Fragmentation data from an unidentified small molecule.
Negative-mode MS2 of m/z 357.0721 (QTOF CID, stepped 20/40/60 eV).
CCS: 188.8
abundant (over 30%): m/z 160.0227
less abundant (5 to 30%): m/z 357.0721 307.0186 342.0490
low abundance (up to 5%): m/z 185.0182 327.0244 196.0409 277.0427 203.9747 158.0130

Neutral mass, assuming [M-H]-: 357.0721 + 1.0073 = 358.0794 Da.
Taking C18H15FN2O3S from the 133 candidates at 10 ppm (+1.8 ppm error, RDBE 12).
Identify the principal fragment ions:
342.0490 C17H11FN2O3S-, loss of a methyl radical (CH3)
327.0244 C16H8FN2O3S-, loss of C2H6
307.0186 C16H7N2O3S-, loss of C2H7F
185.0182 C10H5N2S-, loss of C8H9FO3
160.0227 C9H6NS-, loss of C9H8FNO3
Putative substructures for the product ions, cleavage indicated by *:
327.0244 *Oc1cc(F)c(NC(=O)c2cnc(-c3ccccc3)s2)cc1O*
160.0227 *c1cnc(-c2ccccc2)s1
Everything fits N-(2-fluoro-4,5-dimethoxyphenyl)-2-phenyl-1,3-thiazole-5-carboxamide, C18H15FN2O3S, SMILES COc1cc(F)c(NC(=O)c2cnc(-c3ccccc3)s2)cc1OC.
